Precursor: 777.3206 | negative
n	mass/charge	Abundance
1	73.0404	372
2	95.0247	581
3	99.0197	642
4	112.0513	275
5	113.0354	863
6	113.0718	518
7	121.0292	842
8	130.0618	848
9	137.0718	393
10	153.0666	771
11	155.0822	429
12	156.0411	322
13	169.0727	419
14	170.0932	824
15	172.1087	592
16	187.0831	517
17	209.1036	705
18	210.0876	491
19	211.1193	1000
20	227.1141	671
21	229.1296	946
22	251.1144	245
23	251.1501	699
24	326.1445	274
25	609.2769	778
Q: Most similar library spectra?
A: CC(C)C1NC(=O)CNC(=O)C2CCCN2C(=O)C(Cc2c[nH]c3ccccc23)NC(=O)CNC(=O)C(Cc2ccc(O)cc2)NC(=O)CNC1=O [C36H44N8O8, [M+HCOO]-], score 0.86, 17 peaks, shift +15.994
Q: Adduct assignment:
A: [M+HCOO]-
Q: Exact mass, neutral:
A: 732.3231
Q: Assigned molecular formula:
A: C36H44N8O9
Q: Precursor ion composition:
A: C37H45N8O11-
Q: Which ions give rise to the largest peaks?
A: 121.0292 C7H5O2-
Q: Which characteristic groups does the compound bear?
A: lactam; phenol; alcohol; benzene ring; indole; pyrrolidine
Q: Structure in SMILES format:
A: C1(Cc2c[nH]c3ccccc23)NC(=O)CNC(=O)C(C(O)c2ccc(O)cc2)NC(=O)CNC(=O)C(C(C)C)NC(=O)CNC(=O)C2CCCN2C1=O
Q: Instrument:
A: Orbitrap ID-X, MSn scans merged into one pseudo-MS2
Q: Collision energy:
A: merged NCE 15/20/40/60
